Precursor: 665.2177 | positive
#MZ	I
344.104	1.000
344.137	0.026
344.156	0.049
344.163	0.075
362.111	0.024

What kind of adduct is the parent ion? [2M+Na]+. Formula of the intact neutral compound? C15H19N3O3S. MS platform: Bruker timsTOF Pro 2. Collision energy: stepped 20/40/60 eV. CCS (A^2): 237.8.
